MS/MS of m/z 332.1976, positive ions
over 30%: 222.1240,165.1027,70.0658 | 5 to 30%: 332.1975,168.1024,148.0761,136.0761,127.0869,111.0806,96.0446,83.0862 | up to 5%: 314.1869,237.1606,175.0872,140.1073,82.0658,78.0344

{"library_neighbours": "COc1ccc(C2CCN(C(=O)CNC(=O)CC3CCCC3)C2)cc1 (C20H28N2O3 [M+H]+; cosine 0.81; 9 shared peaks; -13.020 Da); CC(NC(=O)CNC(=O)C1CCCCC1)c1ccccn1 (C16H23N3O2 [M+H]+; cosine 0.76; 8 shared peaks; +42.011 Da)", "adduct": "[M+H]+", "formula": "C18H25N3O3", "fragments": "222.1240 C11H16N3O2+, 165.1027 C9H13N2O+, 148.0761 C9H10NO+, 136.0761 C8H10NO+, 127.0869 C6H11N2O+, 96.0446 C5H6NO+, 83.0862 C6H11+, 70.0658 C4H8N+", "smiles": "O=C(CC1CCCC1)NCC(=O)N1CCC(Oc2ccccn2)C1", "instrument": "Bruker timsTOF Pro 2", "collision_energy": "stepped 20/40/60 eV", "ccs": "176.5"}
